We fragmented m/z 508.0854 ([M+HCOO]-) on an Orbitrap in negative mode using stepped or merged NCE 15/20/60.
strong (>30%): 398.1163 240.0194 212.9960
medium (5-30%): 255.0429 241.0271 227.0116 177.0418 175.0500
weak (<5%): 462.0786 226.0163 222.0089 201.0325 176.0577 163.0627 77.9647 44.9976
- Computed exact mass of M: 463.0872
- Elemental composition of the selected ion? C21H22N3O8S2-
- Top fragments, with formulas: 462.0786 C20H20N3O6S2-, 398.1163 C20H20N3O4S-
- Assign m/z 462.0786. C20H20N3O6S2-
- Neutral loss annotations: CH2O2 (formic acid from the adduct) to 462.0786
- Best-fit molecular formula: C20H21N3O6S2
- Double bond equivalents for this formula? 12
- Can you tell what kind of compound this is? Sulfanilides
- Detected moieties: lactam; methoxy; sulfonamide; benzene ring; indole
- In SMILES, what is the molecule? COc1ccc(N2C(=O)CCS2(=O)=O)cc1S(=O)(=O)NCCc1c[nH]c2ccccc12
